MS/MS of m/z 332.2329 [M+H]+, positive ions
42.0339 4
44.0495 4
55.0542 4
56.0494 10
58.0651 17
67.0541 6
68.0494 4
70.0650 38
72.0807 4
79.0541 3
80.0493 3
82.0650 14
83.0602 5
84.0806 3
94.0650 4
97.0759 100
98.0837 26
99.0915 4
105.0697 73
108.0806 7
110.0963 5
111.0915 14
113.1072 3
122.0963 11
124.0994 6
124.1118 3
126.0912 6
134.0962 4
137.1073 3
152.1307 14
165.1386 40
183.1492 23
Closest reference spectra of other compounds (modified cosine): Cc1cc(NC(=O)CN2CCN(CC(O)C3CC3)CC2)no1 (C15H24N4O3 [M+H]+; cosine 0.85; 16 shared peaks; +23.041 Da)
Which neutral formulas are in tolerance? C19H29N3O2 (-1.1 ppm), C14H30ClN7 (+1.5 ppm), C12H29N9S (-3.1 ppm), C12H26FN9O (+3.6 ppm), C16H30FN3O3 (-4.5 ppm); 7 CHNOPSFCl formulas within 5 ppm
Elemental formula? C19H29N3O2
Elemental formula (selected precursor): C19H30N3O2+
Write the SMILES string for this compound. Cc1ccc(CNC(=O)CN2CCN(CC(O)C3CC3)CC2)cc1
Instrument: Orbitrap ID-X
Which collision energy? NCE 60%
